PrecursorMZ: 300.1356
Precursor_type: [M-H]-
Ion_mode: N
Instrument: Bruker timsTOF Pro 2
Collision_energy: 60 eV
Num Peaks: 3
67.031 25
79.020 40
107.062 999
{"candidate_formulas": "C8H21ClFN7O2 (-0.2 ppm), C16H19N3O3 (+0.8 ppm), C14H24NO4P (-4.7 ppm), C9H16FN9O2 (+5.9 ppm), C10H24ClN3O5 (+8.1 ppm); 31 CHNOPSFCl formulas within 10 ppm", "formula": "C16H19N3O3", "fragments": "107.062 C6H7N2-; 79.020 C5H3O-", "smiles": "Cc1cc(NC(=O)C(NC(=O)c2ccco2)C(C)C)ccn1"}
